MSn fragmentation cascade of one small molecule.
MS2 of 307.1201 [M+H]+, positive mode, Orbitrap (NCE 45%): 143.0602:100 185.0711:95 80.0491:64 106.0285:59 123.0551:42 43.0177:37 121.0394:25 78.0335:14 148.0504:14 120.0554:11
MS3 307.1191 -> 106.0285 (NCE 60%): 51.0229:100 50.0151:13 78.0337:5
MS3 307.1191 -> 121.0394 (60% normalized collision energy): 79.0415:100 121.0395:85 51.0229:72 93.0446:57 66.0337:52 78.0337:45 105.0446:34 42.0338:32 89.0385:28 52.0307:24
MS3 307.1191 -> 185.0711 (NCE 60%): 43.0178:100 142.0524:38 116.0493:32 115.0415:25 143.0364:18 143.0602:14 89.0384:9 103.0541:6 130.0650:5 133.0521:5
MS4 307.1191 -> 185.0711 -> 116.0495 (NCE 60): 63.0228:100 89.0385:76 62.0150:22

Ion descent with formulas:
C17H15N4O2+ -(C11H11N3O)-> C6H4NO+
C17H15N4O2+ -(C11H10N2O)-> C6H5N2O+
C17H15N4O2+ -(C6H6N2O)-> C11H9N2O+ -(C3H3NO)-> C8H6N+
formula	C17H14N4O2
smiles	c1[nH]c2ccc(C(C)=O)cc2c1C=NNC(=O)c1ccncc1
